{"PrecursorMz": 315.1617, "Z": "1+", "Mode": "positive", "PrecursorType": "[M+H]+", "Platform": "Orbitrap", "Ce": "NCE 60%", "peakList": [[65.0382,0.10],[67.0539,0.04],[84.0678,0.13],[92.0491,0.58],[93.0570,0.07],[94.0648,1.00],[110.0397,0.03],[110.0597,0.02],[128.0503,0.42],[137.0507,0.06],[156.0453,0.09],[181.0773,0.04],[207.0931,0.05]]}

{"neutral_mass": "314.1543", "precursor_ion": "C17H20FN4O+", "fragments": "207.0931 C11H12FN2O+, 181.0773 C9H10FN2O+, 137.0507 C7H6FN2+, 94.0648 C6H8N+, 92.0491 C6H6N+, 84.0678 C4H8N2+, 67.0539 C5H7+, 65.0382 C5H5+", "formula": "C17H19FN4O", "rdbe": "10", "groups": "amide, tertiary amine, pyridine, piperazine, aryl fluoride", "smiles": "Cc1nc(C(=O)N2CCN(Cc3cccnc3)CC2)ccc1F"}
